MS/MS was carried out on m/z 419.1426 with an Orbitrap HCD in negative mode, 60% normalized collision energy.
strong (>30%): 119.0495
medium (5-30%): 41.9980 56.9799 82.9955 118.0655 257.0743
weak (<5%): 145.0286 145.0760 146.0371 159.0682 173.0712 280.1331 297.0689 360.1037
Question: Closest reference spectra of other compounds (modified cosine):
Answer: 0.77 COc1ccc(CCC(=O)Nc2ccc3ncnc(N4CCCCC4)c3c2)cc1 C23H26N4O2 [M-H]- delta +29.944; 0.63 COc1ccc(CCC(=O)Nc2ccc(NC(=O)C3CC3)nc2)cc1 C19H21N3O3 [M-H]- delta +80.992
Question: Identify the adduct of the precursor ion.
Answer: [M-H]-
Question: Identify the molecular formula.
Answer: C24H24N2O3S
Question: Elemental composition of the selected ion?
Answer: C24H23N2O3S-
Question: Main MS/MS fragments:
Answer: 257.0743 C14H13N2OS-, 119.0495 C8H7O-, 82.9955 C4H3S-
Question: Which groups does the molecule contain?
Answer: amide; methoxy; benzene ring; thiophene
Question: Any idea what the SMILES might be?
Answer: COc1ccc(CCC(=O)Nc2ccc3c(c2)CN(C(=O)c2cccs2)CC3)cc1
